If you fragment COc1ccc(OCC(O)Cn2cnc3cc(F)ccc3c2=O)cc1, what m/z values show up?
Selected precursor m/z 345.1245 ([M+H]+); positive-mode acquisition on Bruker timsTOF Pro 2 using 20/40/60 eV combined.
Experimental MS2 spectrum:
165.0464 / 100
345.1251 / 77
221.0726 / 30
150.0355 / 22
138.0354 / 13
178.0542 / 13
148.0198 / 12
163.0759 / 10
147.0360 / 10
123.0442 / 7
77.0385 / 7
122.0405 / 7
